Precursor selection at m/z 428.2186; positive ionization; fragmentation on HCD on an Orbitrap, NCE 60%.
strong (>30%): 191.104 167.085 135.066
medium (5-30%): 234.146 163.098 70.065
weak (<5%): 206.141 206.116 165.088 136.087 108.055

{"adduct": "[M+H]+", "fragments": "234.146 C10H16N7+; 191.104 C8H11N6+; 167.085 C13H11+; 165.088 C6H9N6+; 70.065 C4H8N+", "formula": "C24H25N7O", "groups": "amide, aniline nitrogen, benzene ring, piperazine, pyrimidine", "smiles": "CCn1nnc2c(N3CCN(C(=O)Cc4ccc(-c5ccccc5)cc4)CC3)ncnc21"}
